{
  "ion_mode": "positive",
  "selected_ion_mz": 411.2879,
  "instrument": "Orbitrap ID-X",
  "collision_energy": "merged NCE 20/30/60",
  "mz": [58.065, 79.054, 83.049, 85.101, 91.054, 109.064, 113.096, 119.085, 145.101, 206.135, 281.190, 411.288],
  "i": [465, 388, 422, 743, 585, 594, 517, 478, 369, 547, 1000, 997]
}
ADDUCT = [M+H]+
NEUTRAL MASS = 410.2821
CANDIDATE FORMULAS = C20H43FN2OS2 (+1.3 ppm), C25H40F2S (-3.1 ppm), C27H38O3 (-3.6 ppm), C15H38N8O3S (+4.5 ppm); 19 CHNOPSFCl formulas within 5 ppm
FORMULA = C27H38O3
PRECURSOR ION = C27H39O3+
NAME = norethisteroneenanthate
SMILES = C#CC1(OC(=O)CCCCCC)CCC2C3CCC4=CC(=O)CCC4C3CCC21C
